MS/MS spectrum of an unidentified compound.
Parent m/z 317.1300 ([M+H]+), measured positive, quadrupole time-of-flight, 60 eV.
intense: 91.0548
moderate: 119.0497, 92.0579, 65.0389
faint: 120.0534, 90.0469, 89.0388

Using [M+H]+, the arithmetic 317.1300 - 1.0073 gives 316.1227 Da for M.
Against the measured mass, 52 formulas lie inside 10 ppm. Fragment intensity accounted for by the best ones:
C17H17FN2O3 +1.3 ppm, 100%
C14H18F2N2O4 -2.3 ppm, 100%
C10H14F2N8O2 +6.2 ppm, 100%
C12H20N4O4S +7.0 ppm, 100%
Tie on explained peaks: C17H17FN2O3 vs C14H18F2N2O4. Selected C17H17FN2O3 at +1.3 ppm, RDBE 10.
The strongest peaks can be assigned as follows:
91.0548 C7H7+, loss of C10H11FN2O3; benzyl/tropylium
90.0469 C7H6+, loss of C10H12FN2O3
These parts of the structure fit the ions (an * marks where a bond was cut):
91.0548 *Cc1cccc(*)c1
90.0469 *Cc1cccc(*)c1
It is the C17H17FN2O3 compound drawn as CN(C)C(=O)c1cccc(COc2cccc(F)c2C(N)=O)c1.
